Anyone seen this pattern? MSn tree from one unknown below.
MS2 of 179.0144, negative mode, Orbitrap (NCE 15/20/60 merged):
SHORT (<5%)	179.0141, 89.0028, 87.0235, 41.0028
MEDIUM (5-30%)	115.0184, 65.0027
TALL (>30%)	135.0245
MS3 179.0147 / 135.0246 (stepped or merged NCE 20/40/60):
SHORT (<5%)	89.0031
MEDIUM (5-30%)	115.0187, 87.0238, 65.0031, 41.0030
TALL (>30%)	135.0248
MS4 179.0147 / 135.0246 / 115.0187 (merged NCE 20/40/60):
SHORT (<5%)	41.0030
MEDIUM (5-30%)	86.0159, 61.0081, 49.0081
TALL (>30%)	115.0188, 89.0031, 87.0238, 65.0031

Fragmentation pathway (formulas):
C9H4FO3-, minus CO2 gives C8H4FO-, minus FH gives C8H3O-
adduct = [M-H]-
formula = C9H5FO3
smiles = O=C(O)c1cc2cccc(F)c2o1
